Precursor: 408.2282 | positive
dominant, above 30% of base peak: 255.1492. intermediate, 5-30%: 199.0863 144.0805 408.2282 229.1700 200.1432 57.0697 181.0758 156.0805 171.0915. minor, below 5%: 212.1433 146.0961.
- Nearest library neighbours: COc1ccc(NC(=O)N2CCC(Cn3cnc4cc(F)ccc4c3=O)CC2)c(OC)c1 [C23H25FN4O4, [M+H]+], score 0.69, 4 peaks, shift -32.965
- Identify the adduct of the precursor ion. [M+H]+
- Formulas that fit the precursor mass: C24H29N3O3 (+0.1 ppm), C16H30F5N3O3 (+0.5 ppm), C19H32F3N3OS (-2.2 ppm), C18H30N7O2P (+2.6 ppm), C21H36ClF2NS (-3.9 ppm); 31 CHNOPSFCl formulas within 5 ppm
- Which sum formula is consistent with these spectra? C24H29N3O3
- Product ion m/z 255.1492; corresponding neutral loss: C8H11NO2
- Structure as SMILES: O(C)c1ccc(OC)c(NC(=O)N2CCc3cn(CC(C)C)c4cccc(c34)C2)c1
- Instrument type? Orbitrap ID-X
- Which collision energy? stepped or merged NCE 20/30/60
